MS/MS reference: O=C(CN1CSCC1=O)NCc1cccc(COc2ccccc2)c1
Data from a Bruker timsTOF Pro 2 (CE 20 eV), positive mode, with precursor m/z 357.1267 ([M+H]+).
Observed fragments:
m/z (Th)  RelativeIntensity
116.017  7
144.012  8
188.054  8
197.097  100
207.097  4
217.081  7
235.091  9
263.086  13
CCS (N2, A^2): 179.7
